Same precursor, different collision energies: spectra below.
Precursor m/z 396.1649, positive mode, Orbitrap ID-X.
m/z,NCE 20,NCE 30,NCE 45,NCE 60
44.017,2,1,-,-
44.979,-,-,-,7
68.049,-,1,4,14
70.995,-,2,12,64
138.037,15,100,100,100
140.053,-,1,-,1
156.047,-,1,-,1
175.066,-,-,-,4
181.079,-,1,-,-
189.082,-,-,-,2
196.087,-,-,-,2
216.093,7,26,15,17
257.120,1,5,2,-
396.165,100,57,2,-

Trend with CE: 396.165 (C21H23FN5S+) dominant early, 138.037 (C7H8NS+) dominant late.
Adduct: [M+H]+
Formula: C21H22FN5S
Smiles: Fc1c(-c2ccccc2)ncnc1N1CCN(Cc2csc(C3CC3)n2)CC1
